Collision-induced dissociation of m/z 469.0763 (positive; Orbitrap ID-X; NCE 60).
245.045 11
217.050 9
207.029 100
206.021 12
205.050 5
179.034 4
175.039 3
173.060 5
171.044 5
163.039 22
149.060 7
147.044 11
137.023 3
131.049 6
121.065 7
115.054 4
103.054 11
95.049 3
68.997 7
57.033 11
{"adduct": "[M+H]+", "formula": "C23H16O11", "fragments": "245.045 C13H9O5+; 207.029 C10H7O5+; 206.021 C10H6O5+; 163.039 C9H7O3+; 147.044 C9H7O2+", "rdbe": "16", "smiles": "O=C(O)c1cc(=O)c2c(OCC(O)COc3cccc4oc(C(=O)O)cc(=O)c34)cccc2o1", "name": "cromolyn"}
